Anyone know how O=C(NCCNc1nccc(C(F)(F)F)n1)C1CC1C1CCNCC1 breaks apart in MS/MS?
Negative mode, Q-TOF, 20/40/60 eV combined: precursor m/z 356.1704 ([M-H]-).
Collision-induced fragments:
92.0256 ... 20 [C4H2N3-]
162.0288 ... 95 [C5H3F3N3-]
356.1715 ... 100 [C16H21F3N5O-]
Ion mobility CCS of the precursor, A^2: 184.4
